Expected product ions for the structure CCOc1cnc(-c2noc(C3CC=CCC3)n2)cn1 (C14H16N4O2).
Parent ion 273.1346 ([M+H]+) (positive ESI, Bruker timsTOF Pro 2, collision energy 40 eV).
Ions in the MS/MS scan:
- 77.0392, 0.096
- 79.0548, 0.497 = C6H7+
- 81.0704, 1.000 = C6H9+
- 109.0514, 0.022
- 137.0462, 0.088 = C5H5N4O+
CCS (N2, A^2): 167.2
